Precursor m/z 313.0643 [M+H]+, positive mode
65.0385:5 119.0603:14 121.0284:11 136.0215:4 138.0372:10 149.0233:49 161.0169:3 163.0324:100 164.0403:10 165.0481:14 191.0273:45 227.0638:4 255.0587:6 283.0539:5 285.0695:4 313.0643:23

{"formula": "C16H12N2O3S", "fragments": "255.0587 C14H11N2OS+, 191.0273 C9H7N2OS+, 165.0481 C8H9N2S+, 164.0403 C8H8N2S+, 163.0324 C8H7N2S+, 149.0233 C8H5O3+, 121.0284 C7H5O2+, 65.0385 C5H5+", "smiles": "Cc1ccc2c(N)c(C(=O)c3ccc4c(c3)OCO4)sc2n1", "instrument": "Orbitrap ID-X", "collision_energy": "NCE 60%"}
